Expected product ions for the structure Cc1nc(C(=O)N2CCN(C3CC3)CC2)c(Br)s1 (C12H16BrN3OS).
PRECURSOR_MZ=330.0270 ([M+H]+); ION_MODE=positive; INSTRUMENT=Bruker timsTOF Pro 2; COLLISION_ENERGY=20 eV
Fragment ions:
{"ions": [[84.081,3,"C5H10N+"],[125.109,3,"C7H13N2+"],[126.117,3,"C7H14N2+"],[203.911,15,"C5H3BrNOS+"],[246.954,37,"C7H8BrN2OS+"],[272.970,13,"C9H10BrN2OS+"],[286.985,26,"C10H12BrN2OS+"],[330.028,100,"C12H17BrN3OS+"]]}
